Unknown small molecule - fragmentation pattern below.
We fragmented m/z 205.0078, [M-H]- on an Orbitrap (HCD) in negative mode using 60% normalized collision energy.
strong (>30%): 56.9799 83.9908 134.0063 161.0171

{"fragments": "161.0171 C8H5N2S-, 83.9908 C3H2NS-", "neutral_losses": "CO2 (carbon dioxide) to 161.0171", "formula": "C9H6N2O2S", "rdbe": "8", "smiles": "s1cnc(-c2ccc(C(=O)O)cn2)c1"}
